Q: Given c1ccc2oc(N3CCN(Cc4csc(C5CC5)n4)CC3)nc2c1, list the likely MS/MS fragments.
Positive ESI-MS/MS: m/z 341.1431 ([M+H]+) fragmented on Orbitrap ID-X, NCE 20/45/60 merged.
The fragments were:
intense, above 30% of base peak: [70.9946; 138.0367; 341.1426]
moderate, 5-30%: [68.0491]
faint, below 5%: [44.9791; 135.0549; 156.0473; 216.1131]
